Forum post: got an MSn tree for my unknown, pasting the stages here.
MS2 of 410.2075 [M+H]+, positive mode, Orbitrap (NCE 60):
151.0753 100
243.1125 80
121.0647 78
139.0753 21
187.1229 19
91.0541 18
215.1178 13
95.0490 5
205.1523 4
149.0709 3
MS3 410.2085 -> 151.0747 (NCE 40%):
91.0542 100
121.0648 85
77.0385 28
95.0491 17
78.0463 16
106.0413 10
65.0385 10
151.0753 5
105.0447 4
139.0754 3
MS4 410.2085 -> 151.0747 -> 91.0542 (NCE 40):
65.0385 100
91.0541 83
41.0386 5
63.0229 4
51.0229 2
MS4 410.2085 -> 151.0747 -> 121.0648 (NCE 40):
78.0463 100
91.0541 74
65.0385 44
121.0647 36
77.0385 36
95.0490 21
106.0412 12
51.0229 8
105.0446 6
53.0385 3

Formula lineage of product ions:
C23H28N3O4+ -(C14H17N3O2)-> C9H11O2+ -(C2H4O2)-> C7H7+
C23H28N3O4+ -(C14H17N3O2)-> C9H11O2+ -(CH2O)-> C8H9O+
- Identify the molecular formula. C23H27N3O4
- Identify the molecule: N-[(2,4-DIMETHOXYPHENYL)METHYL]-5-METHYL-6-OXO-5H,6H,6AH,7H,8H,9H,10H-PYRIDO[1,2-A]QUINOXALINE-3-CARBOXAMIDE
- What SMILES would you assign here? COc1ccc(CNC(=O)c2ccc3c(c2)N(C)C(=O)C2CCCCN32)c(OC)c1
